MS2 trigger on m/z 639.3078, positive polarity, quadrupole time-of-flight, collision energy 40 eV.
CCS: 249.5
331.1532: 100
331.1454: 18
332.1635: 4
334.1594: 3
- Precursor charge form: [2M+Na]+
- What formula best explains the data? C13H20N6O3
